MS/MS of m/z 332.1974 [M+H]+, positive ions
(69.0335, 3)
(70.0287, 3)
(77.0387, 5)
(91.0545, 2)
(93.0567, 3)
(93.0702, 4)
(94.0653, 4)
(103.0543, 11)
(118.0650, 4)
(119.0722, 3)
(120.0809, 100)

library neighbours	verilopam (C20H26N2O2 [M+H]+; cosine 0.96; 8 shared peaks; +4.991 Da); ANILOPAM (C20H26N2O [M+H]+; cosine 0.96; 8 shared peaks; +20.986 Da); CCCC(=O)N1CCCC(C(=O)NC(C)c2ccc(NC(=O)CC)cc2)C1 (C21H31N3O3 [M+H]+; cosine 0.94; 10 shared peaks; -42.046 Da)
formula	C18H25N3O3
diagnostic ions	91.0545 = benzyl/tropylium; 77.0387 = phenyl
smiles	CC(NC(=O)N1CCOCC1C)c1ccc(NC(=O)C2CC2)cc1
instrument	Bruker timsTOF Pro 2
collision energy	60 eV
ccs	190.1
